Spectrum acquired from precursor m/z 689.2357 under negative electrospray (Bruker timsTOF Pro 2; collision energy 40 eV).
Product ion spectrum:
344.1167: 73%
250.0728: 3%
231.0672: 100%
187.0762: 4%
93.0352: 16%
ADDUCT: [2M-H]-
FORMULA: C18H19NO6
FRAGMENTS: 344.1167 C18H18NO6-; 187.0762 C12H11O2-; 93.0352 C6H5O-
SMILES: Cc1oc(C(=O)N2CCOCC2C(=O)O)cc1COc1ccccc1
NAME: 4-[5-methyl-4-(phenoxymethyl)furan-2-carbonyl]morpholine-3-carboxylic acid
